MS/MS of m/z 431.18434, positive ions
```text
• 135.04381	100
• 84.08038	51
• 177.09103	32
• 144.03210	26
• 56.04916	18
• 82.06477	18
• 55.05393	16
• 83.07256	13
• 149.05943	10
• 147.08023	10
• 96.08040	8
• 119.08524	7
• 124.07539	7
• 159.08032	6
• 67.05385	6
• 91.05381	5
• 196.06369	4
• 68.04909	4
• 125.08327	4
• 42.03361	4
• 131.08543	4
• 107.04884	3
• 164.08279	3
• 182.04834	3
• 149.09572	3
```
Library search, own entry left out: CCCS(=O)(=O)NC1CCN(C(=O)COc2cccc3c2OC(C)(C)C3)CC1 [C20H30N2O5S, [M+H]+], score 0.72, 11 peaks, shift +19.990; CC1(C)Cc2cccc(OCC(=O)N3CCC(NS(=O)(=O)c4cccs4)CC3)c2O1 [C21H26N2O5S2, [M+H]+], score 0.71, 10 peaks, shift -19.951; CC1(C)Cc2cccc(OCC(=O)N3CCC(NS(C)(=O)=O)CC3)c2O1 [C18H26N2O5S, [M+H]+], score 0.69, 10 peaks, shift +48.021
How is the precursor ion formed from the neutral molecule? [M+H]+
Possible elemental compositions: C22H27ClN4O3 (-0.2 ppm), C10H27ClF4N10S (+1.2 ppm), C20H23FN6O4 (+1.4 ppm), C17H28Cl2N8O (+1.7 ppm); 90 CHNOPSFCl formulas within 5 ppm
What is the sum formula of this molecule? C22H27ClN4O3
What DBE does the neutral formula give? 11
Structure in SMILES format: CN(c1ncc(Cl)cn1)C1CCN(C(=O)COc2cccc3c2OC(C)(C)C3)CC1
Instrument: Orbitrap ID-X
Which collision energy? 60% (normalized)
